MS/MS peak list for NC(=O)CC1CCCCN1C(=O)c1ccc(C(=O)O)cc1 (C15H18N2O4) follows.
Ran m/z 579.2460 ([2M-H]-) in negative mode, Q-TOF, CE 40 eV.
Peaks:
High [>30%] at m/z 289.119 [C15H17N2O4-].
Mid [5-30%] at m/z 245.129 [C14H17N2O2-], 202.124 [C13H16NO-].
Low [<5%] at m/z 167.082 [C8H11N2O2-], 227.119 [C14H15N2O-].
CCS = 227.4
